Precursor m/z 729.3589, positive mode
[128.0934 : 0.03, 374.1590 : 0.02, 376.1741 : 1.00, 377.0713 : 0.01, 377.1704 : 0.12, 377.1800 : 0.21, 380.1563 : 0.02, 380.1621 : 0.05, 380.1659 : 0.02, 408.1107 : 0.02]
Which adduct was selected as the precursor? [2M+Na]+
Monoisotopic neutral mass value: 353.1852
Elemental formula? C19H23N5O2
Which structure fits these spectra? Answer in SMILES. O=C1CCCC(C(=O)N2CCCC2CNc2cnc3ccccc3n2)N1
Which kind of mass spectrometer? Bruker timsTOF Pro 2
Collision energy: 40 eV
Collision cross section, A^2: 258.7
